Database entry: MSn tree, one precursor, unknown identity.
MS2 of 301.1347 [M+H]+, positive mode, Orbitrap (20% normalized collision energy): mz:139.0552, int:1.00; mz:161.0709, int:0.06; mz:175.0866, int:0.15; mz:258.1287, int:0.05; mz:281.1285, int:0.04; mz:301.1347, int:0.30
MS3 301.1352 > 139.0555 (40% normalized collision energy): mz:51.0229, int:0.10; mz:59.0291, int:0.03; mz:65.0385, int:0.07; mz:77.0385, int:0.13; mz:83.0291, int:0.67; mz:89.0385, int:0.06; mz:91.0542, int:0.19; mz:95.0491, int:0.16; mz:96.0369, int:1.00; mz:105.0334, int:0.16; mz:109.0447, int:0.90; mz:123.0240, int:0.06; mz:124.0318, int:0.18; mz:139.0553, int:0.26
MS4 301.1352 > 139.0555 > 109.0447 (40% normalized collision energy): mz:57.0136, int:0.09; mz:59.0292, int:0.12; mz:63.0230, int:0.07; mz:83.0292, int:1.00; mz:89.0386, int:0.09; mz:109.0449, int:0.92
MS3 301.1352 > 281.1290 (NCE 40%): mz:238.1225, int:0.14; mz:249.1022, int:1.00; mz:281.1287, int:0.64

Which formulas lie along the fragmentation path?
C17H18FN2O2+ -(C9H10N2O)-> C8H8FO+ -(CH2O)-> C7H6F+
C17H18FN2O2+ -(FH)-> C17H17N2O2+
Formula: C17H17FN2O2
Smiles: c1ccc(OC)c(F)c1CNc1ccc2c(c1)C(=O)NCC2
